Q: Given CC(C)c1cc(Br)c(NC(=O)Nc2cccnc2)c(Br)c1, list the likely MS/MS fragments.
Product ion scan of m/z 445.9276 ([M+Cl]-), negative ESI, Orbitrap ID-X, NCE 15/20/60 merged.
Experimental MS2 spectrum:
- 78.918 (45),
- 93.045 (51),
- 289.917 (62),
- 409.950 (100)
